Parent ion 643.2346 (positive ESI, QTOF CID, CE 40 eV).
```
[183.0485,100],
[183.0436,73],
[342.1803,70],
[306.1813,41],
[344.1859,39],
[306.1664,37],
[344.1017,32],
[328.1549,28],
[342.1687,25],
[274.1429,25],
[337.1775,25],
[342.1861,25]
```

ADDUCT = [2M+H]+
NEUTRAL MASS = 321.1125
FORMULA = C15H16FN3O4
